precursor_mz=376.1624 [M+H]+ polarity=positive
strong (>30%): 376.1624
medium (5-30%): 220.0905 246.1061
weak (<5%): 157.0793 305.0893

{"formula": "C18H25N5S2", "fragments": "246.1061 C13H16N3S+; 220.0905 C11H14N3S+; 157.0793 C7H13N2S+", "groups": "thioether, piperazine, thiophene, pyrimidine", "smiles": "CC(C)c1cc2c(N3CCN(C4=NCC(C)(C)S4)CC3)ncnc2s1", "name": "MI-3", "instrument": "Orbitrap ID-X", "collision_energy": "20% (normalized)"}
